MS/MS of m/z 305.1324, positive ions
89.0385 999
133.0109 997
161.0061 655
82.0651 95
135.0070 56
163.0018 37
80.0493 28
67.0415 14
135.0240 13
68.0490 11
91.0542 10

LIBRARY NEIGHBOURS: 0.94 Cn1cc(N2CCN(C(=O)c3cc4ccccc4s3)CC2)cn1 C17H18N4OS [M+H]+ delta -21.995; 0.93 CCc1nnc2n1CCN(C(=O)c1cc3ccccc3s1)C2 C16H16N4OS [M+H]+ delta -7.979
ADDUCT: [M+H]+
FORMULA: C16H20N2O2S
FRAGMENTS: 161.0061 C9H5OS+, 133.0109 C8H5S+, 82.0651 C5H8N+
SMILES: CON1CCC(N(C)C(=O)c2csc3ccccc23)CC1
INSTRUMENT: Bruker timsTOF Pro 2
COLLISION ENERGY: 60 eV
CCS: 169.9
